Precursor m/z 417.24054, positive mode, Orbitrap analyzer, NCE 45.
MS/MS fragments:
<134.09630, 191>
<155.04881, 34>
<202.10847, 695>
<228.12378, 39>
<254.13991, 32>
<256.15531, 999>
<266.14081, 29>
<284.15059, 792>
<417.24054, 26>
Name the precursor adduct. [M+H]+
Which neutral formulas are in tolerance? C24H28N6O (+1.9 ppm), C22H38FO2PS (+4.4 ppm), C15H34ClFN6O4 (+4.5 ppm); 46 CHNOPSFCl formulas within 5 ppm
Which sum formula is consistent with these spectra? C24H28N6O
SMILES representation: Cc1cc(C)n(-c2ccnc(N3CCC(C(=O)N4CCc5ccccc5C4)CC3)n2)n1
What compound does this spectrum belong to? 2-{1-[4-(3,5-DIMETHYL-1H-PYRAZOL-1-YL)PYRIMIDIN-2-YL]PIPERIDINE-4-CARBONYL}-1,2,3,4-TETRAHYDROISOQUINOLINE
